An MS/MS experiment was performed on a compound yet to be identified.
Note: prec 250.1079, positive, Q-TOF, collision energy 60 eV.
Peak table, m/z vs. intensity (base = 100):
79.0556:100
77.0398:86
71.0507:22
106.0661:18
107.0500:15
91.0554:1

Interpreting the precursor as [M+H]+ gives M = 250.1079 - 1.0073, i.e. 249.1006 Da.
10 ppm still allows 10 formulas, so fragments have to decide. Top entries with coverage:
C13H15NO4 +2.1 ppm, 100%
C10H16FNO5 -2.5 ppm, 100%
C11H17F2NOS +2.9 ppm, 100%
C7H16N5O3P +6.2 ppm, 100%
C11H12FN5O -7.9 ppm, 100%
Rather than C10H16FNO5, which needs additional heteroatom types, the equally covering C13H15NO4 is selected (+2.1 ppm, RDBE 7).
Major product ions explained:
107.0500 C7H7O+, loss of C6H9NO3
106.0661 C7H8N+, loss of C6H8O4
79.0556 C6H7+, loss of C7H9NO4
77.0398 C6H5+, loss of C7H11NO4; phenyl
71.0507 C4H7O+, loss of C9H9NO3
Substructure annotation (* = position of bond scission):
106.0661 *NC(*)c1ccccc1
79.0556 *c1ccccc1
77.0398 *c1ccccc1
71.0507 *C1CCCO1
What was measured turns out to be O=C(NC(C(=O)O)c1ccccc1)C1CCCO1, i.e. C13H15NO4.
